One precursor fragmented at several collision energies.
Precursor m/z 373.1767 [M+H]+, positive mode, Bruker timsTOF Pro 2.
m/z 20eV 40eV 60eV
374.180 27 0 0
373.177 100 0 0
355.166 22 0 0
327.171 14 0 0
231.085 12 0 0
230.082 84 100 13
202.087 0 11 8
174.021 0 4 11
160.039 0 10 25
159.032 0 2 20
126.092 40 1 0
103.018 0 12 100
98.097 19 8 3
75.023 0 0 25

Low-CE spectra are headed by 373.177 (C20H25N2O5+); high-CE spectra are headed by 103.018 (C7H3O+).
Q: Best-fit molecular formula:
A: C20H24N2O5
Q: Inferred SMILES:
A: CCCCN1C(=O)c2ccc(C(=O)N3CC(C(=O)O)CCC3C)cc2C1=O
